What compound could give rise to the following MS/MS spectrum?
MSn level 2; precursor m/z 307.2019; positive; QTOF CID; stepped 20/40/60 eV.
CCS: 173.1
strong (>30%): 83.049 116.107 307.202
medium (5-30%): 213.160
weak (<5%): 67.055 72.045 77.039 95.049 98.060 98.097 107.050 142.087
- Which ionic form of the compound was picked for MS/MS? [M+H]+
- So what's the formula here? C17H26N2O3
- Annotation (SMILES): CC(NC(=O)N(C)CC1CCOC1)C(C)Oc1ccccc1
